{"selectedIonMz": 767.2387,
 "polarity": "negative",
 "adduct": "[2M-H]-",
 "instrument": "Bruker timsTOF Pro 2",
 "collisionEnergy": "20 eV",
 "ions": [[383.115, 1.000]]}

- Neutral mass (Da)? 384.1222
- What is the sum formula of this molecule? C22H16N4O3
- Fragment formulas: 383.115 C22H15N4O3-
